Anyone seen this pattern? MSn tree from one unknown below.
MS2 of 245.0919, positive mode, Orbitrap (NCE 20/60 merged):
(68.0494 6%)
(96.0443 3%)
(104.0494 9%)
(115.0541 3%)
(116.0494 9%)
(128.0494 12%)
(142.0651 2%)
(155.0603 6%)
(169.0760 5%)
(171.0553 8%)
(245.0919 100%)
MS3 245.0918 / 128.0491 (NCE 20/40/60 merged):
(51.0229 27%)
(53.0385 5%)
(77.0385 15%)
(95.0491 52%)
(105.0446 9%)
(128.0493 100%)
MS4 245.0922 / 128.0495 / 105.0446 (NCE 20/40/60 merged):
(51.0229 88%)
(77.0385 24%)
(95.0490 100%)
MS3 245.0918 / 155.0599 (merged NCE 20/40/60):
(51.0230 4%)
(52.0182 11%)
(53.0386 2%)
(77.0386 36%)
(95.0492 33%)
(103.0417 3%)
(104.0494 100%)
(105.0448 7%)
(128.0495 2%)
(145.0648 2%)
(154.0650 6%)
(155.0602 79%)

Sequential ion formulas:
C13H13N2O3+, minus C3H6O3 gives C10H7N2+
Note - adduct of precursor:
[M+H]+
So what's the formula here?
C13H12N2O3
Structure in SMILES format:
c1ccccc1-c1nc(C(=O)O)c2n1CCOC2
